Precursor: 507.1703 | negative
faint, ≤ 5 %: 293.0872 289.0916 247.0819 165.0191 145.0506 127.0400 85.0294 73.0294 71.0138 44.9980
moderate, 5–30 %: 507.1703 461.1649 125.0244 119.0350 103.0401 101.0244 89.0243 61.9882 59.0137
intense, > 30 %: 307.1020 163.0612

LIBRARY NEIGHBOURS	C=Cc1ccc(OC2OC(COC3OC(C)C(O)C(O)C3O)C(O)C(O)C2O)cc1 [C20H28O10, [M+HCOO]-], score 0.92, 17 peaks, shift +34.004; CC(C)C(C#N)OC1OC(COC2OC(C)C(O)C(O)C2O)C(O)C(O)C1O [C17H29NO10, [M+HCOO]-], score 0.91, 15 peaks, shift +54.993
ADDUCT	[M+HCOO]-
FORMULA	C20H30O12
SMILES	COc1ccc(OC2OC(COC3OC(C)C(O)C(O)C3O)C(O)C(O)C2O)cc1OC
INSTRUMENT	Orbitrap ID-X
COLLISION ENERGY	NCE 15
